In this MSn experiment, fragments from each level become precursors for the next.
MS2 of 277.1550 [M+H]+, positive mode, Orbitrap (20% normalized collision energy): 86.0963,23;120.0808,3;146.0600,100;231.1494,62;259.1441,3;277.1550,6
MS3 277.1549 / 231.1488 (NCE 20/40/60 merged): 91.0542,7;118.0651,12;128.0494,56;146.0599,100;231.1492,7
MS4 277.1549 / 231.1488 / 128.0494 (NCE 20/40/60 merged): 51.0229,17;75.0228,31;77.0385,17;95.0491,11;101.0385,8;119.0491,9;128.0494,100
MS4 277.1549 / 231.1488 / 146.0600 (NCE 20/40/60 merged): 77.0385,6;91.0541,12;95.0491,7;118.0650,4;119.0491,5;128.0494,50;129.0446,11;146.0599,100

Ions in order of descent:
C15H21N2O3+, minus CH2O2 gives C14H19N2O+, minus C5H13NO gives C9H6N+
C15H21N2O3+, minus CH2O2 gives C14H19N2O+, minus C5H11N gives C9H8NO+
{"formula": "C15H20N2O3", "name": "(Indoline-1-carbonyl)-L-leucine", "smiles": "CC(C)CC(NC(=O)N1CCc2ccccc21)C(=O)O"}
